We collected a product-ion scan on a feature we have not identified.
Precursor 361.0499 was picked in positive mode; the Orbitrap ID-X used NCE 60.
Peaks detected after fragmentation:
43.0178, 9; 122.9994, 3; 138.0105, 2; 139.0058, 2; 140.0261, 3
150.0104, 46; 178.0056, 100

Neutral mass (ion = [M+H]+): 361.0499 - 1.0073 = 360.0426 Da.
Of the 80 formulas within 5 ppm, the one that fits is C18H14Cl2N2O2 (-1.7 ppm, RDBE 12).
Interpreting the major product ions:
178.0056 C9H5ClNO+, loss of C9H10ClNO
150.0104 C8H5ClN+, loss of C10H10ClNO2
122.9994 C7H4Cl+, loss of C11H11ClN2O2
43.0178 C2H3O+, loss of C16H12Cl2N2O
Fragment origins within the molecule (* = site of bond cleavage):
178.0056 *c1onc(-c2ccccc2Cl)c1*
Pretty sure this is TGR5 Receptor Agonist, C18H14Cl2N2O2, SMILES N(C)(C(=O)c1c(-c2ccccc2Cl)noc1C)c1ccc(Cl)cc1.
